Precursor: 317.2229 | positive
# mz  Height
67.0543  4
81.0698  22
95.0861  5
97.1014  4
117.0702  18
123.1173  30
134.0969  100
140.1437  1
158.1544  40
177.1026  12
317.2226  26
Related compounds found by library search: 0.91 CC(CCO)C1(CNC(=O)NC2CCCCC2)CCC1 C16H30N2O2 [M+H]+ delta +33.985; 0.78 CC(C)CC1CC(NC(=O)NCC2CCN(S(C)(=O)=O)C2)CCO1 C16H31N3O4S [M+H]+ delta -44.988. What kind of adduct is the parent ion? [M+H]+. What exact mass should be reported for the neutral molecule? 316.2151. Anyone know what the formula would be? C19H28N2O2. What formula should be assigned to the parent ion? C19H29N2O2+. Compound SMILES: CC(CCO)C1(CNC(=O)NC2Cc3ccccc3C2)CCC1. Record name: 1-(2,3-dihydro-1H-inden-2-yl)-3-{[1-(4-hydroxybutan-2-yl)cyclobutyl]methyl}urea. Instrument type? Bruker timsTOF Pro 2. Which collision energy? 20 eV. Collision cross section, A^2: 175.8.
